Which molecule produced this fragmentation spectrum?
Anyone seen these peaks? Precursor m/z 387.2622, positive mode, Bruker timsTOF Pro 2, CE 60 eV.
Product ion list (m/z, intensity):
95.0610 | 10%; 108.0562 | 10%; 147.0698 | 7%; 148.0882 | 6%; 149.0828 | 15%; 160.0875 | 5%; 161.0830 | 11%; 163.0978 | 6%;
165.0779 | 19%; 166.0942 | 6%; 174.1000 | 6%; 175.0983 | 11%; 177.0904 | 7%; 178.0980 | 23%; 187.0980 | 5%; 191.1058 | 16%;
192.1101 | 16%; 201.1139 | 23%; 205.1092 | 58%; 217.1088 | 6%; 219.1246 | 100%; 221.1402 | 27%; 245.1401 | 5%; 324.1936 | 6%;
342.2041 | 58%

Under [M+H]+, neutral M equals 387.2622 - 1.0073 = 386.2549 Da.
Candidates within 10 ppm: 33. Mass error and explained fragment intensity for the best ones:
C16H31FN8O2 -1.2 ppm, 32%
C19H30N8O +1.7 ppm, 91%
C17H35N6O2P -2.6 ppm, 30%
C19H38N4S2 +2.9 ppm, 63%
C19H35FN4OS +8.7 ppm, 37%
Unlike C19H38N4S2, C19H30N8O can explain m/z 178.0980, namely as C9H12N3O+.
On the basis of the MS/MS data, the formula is C19H30N8O (+1.7 ppm; 9 rings and double bonds).
Diagnostic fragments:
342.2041 C17H24N7O+, loss of dimethylamine or ethylamine (C2H7N)
221.1402 C11H17N4O+, loss of C8H14N4
219.1246 C11H15N4O+, loss of C8H16N4
205.1092 C10H13N4O+, loss of C9H18N4
178.0980 C9H12N3O+, loss of C10H19N5
Substructures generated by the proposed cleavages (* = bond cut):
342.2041 *CC1CC(O)CN1c1cc(N2CCN(c3cnn(C)c3)CC2)ncn1
221.1402 *c1cc(N2CC(O)CC2CN(C)C)ncn1
219.1246 *c1cc(N2CC(O)CC2CN(C)C)ncn1
178.0980 *CC1CC(O)CN1c1cc(*)ncn1
Taken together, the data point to CN(C)CC1CC(O)CN1c1cc(N2CCN(c3cnn(C)c3)CC2)ncn1 (C19H30N8O).
